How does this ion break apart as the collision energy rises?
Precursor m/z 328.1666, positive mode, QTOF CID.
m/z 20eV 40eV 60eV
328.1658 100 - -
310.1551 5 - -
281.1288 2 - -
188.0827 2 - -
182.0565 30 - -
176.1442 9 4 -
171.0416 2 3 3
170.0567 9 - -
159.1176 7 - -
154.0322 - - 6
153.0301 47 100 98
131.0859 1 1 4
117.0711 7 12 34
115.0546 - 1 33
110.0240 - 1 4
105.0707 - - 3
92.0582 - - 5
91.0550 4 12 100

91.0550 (C7H7+) becomes the base peak at high energy, while 328.1658 (C18H22N3O3+) holds that role at low energy.
Adduct	[M+H]+
Fragments	182.0565 C7H8N3O3+, 153.0301 C6H5N2O3+, 117.0711 C9H9+, 115.0546 C9H7+, 91.0550 C7H7+
Formula	C18H21N3O3
Smiles	Cn1cc(C(=O)N2CCCC2CCc2ccccc2)c(=O)[nH]c1=O
